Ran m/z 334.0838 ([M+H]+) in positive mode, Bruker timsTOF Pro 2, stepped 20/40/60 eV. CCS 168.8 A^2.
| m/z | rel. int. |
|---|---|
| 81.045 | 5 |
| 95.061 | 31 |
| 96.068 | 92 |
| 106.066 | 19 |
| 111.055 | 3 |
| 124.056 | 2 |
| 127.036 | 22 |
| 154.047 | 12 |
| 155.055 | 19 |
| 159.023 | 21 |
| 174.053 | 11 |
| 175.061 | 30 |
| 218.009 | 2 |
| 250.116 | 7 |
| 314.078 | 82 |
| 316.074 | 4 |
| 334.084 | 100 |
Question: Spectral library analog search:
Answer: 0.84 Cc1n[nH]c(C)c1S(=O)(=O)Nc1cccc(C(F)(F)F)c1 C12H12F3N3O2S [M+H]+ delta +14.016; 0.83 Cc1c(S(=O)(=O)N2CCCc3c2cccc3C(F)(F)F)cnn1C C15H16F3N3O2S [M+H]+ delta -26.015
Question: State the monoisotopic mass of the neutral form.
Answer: 333.0759
Question: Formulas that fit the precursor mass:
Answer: C13H14F3N3O2S (+1.9 ppm), C16H8FN7O (-2.7 ppm), C10H13ClF5N5 (-4.3 ppm), C7H15Cl2F2N9 (-9.1 ppm); 81 CHNOPSFCl formulas within 10 ppm
Question: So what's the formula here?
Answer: C13H14F3N3O2S
Question: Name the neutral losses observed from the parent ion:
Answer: FH (hydrogen fluoride) to 314.078
Question: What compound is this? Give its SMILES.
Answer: Cc1ccc(C(F)(F)F)cc1NS(=O)(=O)c1c(C)n[nH]c1C
Question: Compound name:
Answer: 3,5-dimethyl-N-[2-methyl-5-(trifluoromethyl)phenyl]-1H-pyrazole-4-sulfonamide
